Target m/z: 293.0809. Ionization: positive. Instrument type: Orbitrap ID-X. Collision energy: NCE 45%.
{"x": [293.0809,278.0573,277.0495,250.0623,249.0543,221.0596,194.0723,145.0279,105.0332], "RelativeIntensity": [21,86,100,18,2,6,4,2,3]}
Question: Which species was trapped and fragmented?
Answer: [M+H]+
Question: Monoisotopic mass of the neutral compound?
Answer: 292.0736
Question: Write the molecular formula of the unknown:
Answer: C18H12O4
Question: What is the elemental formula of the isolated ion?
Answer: C18H13O4+
Question: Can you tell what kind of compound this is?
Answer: Flavonoids
Question: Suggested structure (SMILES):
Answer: COc1c(-c2ccccc2)oc2c(ccc3occc32)c1=O
Question: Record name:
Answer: Karanjin
Question: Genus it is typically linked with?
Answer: Pongamia
